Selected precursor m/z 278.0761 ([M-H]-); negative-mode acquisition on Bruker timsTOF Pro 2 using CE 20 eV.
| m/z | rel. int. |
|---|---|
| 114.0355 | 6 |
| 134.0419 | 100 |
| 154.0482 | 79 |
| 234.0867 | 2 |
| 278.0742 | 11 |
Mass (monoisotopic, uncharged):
279.0831
Empirical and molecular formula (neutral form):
C10H12F3N3O3
Can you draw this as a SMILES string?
CC(CC(=O)Nc1ccn(CC(=O)O)n1)C(F)(F)F
